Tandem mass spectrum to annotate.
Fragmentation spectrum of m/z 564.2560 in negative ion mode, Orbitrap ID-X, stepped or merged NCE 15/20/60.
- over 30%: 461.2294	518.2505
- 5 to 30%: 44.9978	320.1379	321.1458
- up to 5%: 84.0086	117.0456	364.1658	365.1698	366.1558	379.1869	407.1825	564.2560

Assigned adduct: [M+HCOO]-. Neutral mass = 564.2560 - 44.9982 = 519.2578 Da.
formula_candidates=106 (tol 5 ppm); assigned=C27H33N7O4; error=-3.1 ppm; rdbe=15
Explaining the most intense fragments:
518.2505 C27H32N7O4-, loss of formic acid from the adduct (CH2O2)
461.2294 C25H29N6O3-, loss of C3H5NO3
117.0456 C7H5N2-, loss of C21H29N5O6
44.9978 CHO2-, loss of C27H33N7O4
Each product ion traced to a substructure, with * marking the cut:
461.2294 *Nc1ccc(-c2nc(N3CC4CCC(C3)O4)c3cnn(C4CCC5(CC4)OCCO5)c3n2)cc1
With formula C27H33N7O4, the structure that explains the spectrum is CNC(=O)Nc1ccc(-c2nc(N3CC4CCC(C3)O4)c3cnn(C4CCC5(CC4)OCCO5)c3n2)cc1.
Which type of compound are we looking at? Benzenoids > Benzene and substituted derivatives > N-phenylureas
